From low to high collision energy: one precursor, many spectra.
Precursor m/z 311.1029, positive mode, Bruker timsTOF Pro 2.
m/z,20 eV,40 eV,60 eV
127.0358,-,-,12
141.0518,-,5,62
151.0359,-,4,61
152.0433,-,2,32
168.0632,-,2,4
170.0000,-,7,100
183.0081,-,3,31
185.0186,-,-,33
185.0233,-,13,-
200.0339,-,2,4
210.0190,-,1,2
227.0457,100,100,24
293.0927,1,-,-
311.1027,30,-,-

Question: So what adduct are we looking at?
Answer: [M+H]+
Question: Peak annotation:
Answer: 227.0457 C10H9F2N2S+
Question: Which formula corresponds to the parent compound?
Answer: C15H16F2N2OS
Question: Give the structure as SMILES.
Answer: CCC(C)C(=O)Nc1nc(-c2ccc(F)c(F)c2)c(C)s1
